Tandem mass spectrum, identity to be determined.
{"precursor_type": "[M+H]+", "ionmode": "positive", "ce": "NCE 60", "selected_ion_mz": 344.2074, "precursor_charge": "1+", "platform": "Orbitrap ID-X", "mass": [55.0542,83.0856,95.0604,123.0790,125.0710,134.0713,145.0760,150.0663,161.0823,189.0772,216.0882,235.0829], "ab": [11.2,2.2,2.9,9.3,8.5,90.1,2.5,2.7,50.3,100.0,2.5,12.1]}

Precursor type [M+H]+; M(neutral) = 344.2074 - 1.0073 = 343.2001 Da.
Exam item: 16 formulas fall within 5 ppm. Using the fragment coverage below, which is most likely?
C13H26ClN9 +0.4 ppm, 75%
C18H25N5O2 -2.0 ppm, 96%
C9H27FN9O2P -2.4 ppm, 43%
Fragment-based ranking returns C18H25N5O2; error = -2.0 ppm, RDBE = 9.
The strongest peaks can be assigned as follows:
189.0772 C9H9N4O+, loss of C9H17NO
161.0823 C8H9N4+, loss of C10H17NO2
134.0713 C7H8N3+, loss of C11H18N2O2
123.0790 C6H9N3+, loss of C12H17N2O2
55.0542 C4H7+, loss of C14H19N5O2
Match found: C18H25N5O2 / CCN(C(=O)c1cc(=O)n(-c2nc(C)cc(C)n2)[nH]1)C1CCCCC1
